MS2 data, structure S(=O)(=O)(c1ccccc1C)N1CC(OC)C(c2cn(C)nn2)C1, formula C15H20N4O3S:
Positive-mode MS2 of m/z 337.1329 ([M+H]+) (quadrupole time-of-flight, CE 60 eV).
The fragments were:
tall (over 30%): 80.0509; 91.0554; 107.0615; 121.0769
medium (5 to 30%): 93.0582; 94.0661; 104.0506; 140.0826; 149.0826
short (up to 5%): 77.0394; 78.0347; 79.0429; 84.0570; 106.0536; 106.0660; 125.0592
